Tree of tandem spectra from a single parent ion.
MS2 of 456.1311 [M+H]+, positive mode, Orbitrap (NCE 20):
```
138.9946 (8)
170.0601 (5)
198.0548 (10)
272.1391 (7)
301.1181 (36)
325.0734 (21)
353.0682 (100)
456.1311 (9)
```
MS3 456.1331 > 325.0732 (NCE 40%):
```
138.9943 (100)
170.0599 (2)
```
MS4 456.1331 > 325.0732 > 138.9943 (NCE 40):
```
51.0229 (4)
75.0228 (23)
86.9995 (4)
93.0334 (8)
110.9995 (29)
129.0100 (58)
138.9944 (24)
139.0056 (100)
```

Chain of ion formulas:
C23H23ClN3O5+ -(C5H9NO3)-> C18H14ClN2O2+ -(C11H10N2O)-> C7H4ClO+
- Elemental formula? C23H22ClN3O5
- Propose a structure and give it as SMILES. c1c(CC(NC(=O)c2ccc(Cl)cc2)C(=O)NC(CC)C(=O)O)c2ccccc2[nH]c1=O
